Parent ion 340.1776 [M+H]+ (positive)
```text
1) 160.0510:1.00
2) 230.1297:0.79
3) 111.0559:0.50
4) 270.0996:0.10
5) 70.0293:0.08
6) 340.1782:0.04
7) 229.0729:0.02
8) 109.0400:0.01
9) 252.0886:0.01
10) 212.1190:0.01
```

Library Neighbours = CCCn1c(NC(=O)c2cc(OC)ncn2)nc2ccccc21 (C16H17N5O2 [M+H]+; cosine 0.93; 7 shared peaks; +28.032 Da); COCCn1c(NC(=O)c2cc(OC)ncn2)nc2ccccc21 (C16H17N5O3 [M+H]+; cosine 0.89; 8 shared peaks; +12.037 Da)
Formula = C18H21N5O2
Fragments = 270.0996 C13H12N5O2+, 230.1297 C13H16N3O+, 160.0510 C8H6N3O+, 111.0559 C5H7N2O+
Groups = amide, methoxy, benzene ring, imidazole, pyrimidine
Smiles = COc1cc(C(=O)Nc2nc3ccccc3n2CCC(C)C)ncn1
Instrument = Bruker timsTOF Pro 2
Collision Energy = 40 eV
Ccs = 182.0
